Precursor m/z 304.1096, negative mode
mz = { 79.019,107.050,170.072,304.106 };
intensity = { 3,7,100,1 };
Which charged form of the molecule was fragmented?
[M-H]-
Which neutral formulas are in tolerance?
C11H20F4NO2P (+0.3 ppm), C18H15N3O2 (+1.5 ppm), C10H20ClN7S (-6.8 ppm), C10H22ClF2N3OS (+9.4 ppm); 39 CHNOPSFCl formulas within 10 ppm
Identify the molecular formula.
C18H15N3O2
Fragment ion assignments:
170.072 C10H8N3-; 107.050 C7H7O-; 79.019 C5H3O-
What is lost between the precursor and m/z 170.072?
C8H6O2
What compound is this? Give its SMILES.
O=C(Nc1ccc(-c2ncccn2)cc1)c1ccoc1C1CC1
Which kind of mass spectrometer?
Bruker timsTOF Pro 2
Collision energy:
40 eV
CCS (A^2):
179.3
